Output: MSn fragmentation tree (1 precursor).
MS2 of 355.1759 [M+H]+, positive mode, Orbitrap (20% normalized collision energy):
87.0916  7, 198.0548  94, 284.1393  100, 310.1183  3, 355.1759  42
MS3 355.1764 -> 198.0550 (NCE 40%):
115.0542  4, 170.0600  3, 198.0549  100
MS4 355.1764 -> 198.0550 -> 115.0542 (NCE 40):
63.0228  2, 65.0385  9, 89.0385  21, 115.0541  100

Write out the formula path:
C19H23N4O3+ -(C7H15N3O)-> C12H8NO2+
Formula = C19H22N4O3
Smiles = CCNC(=O)N1CCN(C(=O)c2cnccc2Oc2ccccc2)CC1
